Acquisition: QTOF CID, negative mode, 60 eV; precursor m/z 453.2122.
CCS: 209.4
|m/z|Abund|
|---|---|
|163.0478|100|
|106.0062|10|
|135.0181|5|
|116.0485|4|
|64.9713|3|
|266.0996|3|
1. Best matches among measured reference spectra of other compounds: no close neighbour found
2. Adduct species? [M+HCOO]-
3. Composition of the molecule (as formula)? C21H27F3N4O
4. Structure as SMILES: CCn1cc(C(=O)NCC(c2ccccc2)N2CCC(C)CC2)c(C(F)(F)F)n1
